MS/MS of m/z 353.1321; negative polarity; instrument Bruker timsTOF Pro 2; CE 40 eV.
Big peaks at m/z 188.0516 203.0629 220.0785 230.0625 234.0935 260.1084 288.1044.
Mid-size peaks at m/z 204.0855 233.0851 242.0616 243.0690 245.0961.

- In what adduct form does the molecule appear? [M-H]-
- If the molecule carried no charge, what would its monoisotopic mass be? 354.1391
- Formulas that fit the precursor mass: C17H20F2N2O4 (+0.7 ppm), C7H22Cl2F2N10 (+5.6 ppm), C7H19ClF4N10 (-7.1 ppm), C16H28Cl2O4 (+8.2 ppm), C12H18F4N6O2 (-9.5 ppm); 76 CHNOPSFCl formulas within 10 ppm
- Determine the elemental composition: C17H20F2N2O4
- Structure, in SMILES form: NC(=O)C1(O)CCN(C(=O)C2(c3ccc(F)cc3F)CCOCC2)C1
